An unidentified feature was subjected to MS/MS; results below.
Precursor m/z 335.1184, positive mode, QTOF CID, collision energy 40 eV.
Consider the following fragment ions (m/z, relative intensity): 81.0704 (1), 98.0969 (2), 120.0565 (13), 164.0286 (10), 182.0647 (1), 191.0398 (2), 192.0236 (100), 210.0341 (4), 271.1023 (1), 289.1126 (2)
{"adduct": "[M+H]+", "formula": "C15H18N4O3S", "smiles": "Cn1cc(-c2nc(C(=O)NC3(C(=O)O)CCCCC3)cs2)cn1", "name": "1-[2-(1-methyl-1H-pyrazol-4-yl)-1,3-thiazole-4-amido]cyclohexane-1-carboxylic acid"}
